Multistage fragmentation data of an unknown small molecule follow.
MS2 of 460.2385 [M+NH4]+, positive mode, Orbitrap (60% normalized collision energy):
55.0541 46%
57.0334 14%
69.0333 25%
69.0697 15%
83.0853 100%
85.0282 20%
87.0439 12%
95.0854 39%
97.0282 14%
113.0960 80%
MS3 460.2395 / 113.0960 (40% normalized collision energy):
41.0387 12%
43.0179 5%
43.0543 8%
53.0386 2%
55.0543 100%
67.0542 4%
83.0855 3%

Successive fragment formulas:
C18H38NO12+, minus C11H25NO11 gives C7H13O+
FORMULA: C18H34O12
CLASS: Lipids and lipid-like molecules > Fatty Acyls > Fatty acyl glycosides
SMILES: CC(C)C(O)(CO)CCOC1OC(COC2OCC(O)(CO)C2O)C(O)C(O)C1O
